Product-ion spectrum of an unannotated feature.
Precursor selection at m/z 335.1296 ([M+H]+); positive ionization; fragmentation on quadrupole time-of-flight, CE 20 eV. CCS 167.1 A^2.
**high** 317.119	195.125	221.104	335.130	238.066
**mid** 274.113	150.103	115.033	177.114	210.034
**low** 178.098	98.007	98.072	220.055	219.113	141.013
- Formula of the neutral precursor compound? C14H18N6O2S
- Candidate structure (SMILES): Cn1ccc(N2CCCC(NC(=O)NCc3nccs3)C2=O)n1
